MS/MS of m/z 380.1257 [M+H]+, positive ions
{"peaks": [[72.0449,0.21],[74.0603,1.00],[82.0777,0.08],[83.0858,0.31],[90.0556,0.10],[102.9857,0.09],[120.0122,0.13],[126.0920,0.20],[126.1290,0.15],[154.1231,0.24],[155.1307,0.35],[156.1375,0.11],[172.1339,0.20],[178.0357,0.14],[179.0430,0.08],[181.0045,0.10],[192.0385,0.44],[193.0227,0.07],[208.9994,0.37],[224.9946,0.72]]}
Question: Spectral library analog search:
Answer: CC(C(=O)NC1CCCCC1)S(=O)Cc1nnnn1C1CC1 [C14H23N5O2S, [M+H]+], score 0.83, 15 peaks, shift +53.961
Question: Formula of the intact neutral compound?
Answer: C15H20F3N3O3S
Question: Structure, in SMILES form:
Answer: CC(C(=O)NC1CCCCC1)S(=O)Cc1nc(O)cc(C(F)(F)F)n1
Question: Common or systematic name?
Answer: N-cyclohexyl-2-{[4-hydroxy-6-(trifluoromethyl)pyrimidin-2-yl]methanesulfinyl}propanamide
Question: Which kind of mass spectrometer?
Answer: Bruker timsTOF Pro 2
Question: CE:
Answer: 40 eV
Question: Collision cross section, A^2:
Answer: 180.6
